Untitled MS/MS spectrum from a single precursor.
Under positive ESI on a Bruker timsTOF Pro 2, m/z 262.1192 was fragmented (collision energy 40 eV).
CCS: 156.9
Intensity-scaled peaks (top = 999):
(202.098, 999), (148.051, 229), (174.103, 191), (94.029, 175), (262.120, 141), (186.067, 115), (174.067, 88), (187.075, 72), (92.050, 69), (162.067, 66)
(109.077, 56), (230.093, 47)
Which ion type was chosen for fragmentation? [M+H]+
From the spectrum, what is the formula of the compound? C13H15N3O3
Output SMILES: COC(=O)C1CCc2nnc(-c3ccoc3)n2CC1
Name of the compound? methyl 3-(furan-3-yl)-5H,6H,7H,8H,9H-[1,2,4]triazolo[4,3-a]azepine-7-carboxylate
